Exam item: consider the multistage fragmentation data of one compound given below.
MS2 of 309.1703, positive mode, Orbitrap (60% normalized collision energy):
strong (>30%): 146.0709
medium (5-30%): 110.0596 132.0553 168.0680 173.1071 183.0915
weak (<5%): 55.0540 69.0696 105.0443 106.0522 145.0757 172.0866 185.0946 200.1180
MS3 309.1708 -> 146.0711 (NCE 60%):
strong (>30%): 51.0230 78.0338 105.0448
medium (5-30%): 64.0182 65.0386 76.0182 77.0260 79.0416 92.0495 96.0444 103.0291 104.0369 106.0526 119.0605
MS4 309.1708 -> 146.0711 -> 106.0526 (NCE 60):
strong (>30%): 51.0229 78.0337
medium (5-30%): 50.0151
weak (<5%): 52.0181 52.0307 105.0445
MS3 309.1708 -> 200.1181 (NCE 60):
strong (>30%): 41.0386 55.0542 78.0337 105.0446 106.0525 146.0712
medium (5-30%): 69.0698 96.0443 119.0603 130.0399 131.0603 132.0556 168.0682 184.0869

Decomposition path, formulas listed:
C18H21N4O+ -(C10H13NO)-> C8H8N3+ -(C2H2N)-> C6H6N2+
C18H21N4O+ -(C6H7NO)-> C12H14N3+
Question: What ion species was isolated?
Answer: [M+H]+
Question: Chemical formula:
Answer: C18H20N4O
Question: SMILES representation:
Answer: Cc1cc(OCC2CCCN(c3cccnc3C#N)C2)ccn1
